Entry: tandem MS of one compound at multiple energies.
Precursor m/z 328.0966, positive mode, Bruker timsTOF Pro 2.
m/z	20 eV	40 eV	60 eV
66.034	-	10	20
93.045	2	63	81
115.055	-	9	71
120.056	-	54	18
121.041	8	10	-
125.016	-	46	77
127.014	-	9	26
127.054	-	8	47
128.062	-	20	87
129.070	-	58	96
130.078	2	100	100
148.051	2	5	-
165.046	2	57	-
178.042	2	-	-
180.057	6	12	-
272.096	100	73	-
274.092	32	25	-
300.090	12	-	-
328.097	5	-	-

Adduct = [M+H]+
Fragments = 180.057 C10H11ClN+; 165.046 C10H10Cl+; 130.078 C10H10+; 129.070 C10H9+; 128.062 C10H8+; 127.054 C10H7+; 125.016 C7H6Cl+; 115.055 C9H7+
Formula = C16H14ClN5O
Smiles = O=C(c1ccc2nnnn2c1)N1CCC(c2cccc(Cl)c2)C1
